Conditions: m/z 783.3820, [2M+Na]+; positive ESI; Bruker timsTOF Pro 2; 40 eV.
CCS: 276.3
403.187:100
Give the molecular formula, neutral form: C20H24N6O2. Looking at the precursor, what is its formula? C40H48N12NaO4+.
